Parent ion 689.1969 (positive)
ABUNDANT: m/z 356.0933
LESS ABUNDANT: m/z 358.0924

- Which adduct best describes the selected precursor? [2M+Na]+
- Calculate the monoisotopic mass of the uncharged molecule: 333.1035
- Identify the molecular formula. C17H19NO4S
- Instrument: Bruker timsTOF Pro 2
- Energy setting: 20 eV
- Collision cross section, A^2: 275.4
